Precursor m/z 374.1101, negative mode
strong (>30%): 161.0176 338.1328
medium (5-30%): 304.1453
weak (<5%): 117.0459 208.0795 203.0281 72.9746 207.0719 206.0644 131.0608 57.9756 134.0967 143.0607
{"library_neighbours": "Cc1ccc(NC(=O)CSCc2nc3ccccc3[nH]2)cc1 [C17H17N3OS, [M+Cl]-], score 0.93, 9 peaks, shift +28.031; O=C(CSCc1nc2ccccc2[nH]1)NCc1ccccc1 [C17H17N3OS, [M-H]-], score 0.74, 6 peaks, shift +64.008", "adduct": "[M+Cl]-", "neutral_mass": "339.1405", "formula": "C19H21N3OS", "precursor_ion": "C19H21ClN3OS-", "smiles": "Cc1cc(C)c(NC(=O)CSCc2nc3ccccc3[nH]2)c(C)c1", "instrument": "Orbitrap ID-X, MSn scans merged into one pseudo-MS2", "collision_energy": "merged NCE 15/20/40/60"}
